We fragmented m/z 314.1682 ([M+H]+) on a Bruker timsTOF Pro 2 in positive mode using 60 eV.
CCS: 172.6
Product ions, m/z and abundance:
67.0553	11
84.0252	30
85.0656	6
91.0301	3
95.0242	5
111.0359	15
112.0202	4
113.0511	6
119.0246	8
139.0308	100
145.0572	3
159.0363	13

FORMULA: C15H21F2N3O2
SMILES: CC1(C)CN(C(=O)c2ccnn2CC(F)F)C2CCCC2O1
